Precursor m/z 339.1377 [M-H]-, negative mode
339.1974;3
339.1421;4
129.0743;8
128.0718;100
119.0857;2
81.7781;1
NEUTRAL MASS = 340.1457
CANDIDATE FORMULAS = C16H24N2O4S (-2.1 ppm), C16H21F5O2 (-3.5 ppm), C18H26Cl2N2 (-6.8 ppm); 60 CHNOPSFCl formulas within 10 ppm
FORMULA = C16H24N2O4S
FRAGMENTS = 128.0718 C6H10NO2-
SMILES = Cc1cccc(C)c1CCNS(=O)(=O)N1CCC(C(=O)O)CC1
INSTRUMENT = Bruker timsTOF Pro 2
COLLISION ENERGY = 40 eV
CCS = 199.4
